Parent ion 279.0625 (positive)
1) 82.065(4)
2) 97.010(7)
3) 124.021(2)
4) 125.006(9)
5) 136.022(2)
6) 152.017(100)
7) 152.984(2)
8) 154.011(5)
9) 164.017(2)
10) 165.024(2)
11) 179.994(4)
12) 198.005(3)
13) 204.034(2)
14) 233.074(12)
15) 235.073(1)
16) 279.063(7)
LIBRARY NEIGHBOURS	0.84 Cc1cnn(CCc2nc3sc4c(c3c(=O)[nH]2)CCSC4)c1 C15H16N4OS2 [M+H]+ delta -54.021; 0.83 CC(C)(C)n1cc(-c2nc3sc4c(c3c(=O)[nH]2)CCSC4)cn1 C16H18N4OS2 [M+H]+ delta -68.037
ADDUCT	[M+H]+
CANDIDATE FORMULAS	C13H14N2OS2 (+1.7 ppm), C12H16ClFO2S (+3.1 ppm), C9H15Cl2F3N2 (-4.4 ppm); 56 CHNOPSFCl formulas within 10 ppm
FORMULA	C13H14N2OS2
FRAGMENTS	233.074 C12H13N2OS+
SMILES	CC1CC1c1nc2sc3c(c2c(=O)[nH]1)CCSC3
INSTRUMENT	Bruker timsTOF Pro 2
COLLISION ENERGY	40 eV
CCS	163.7
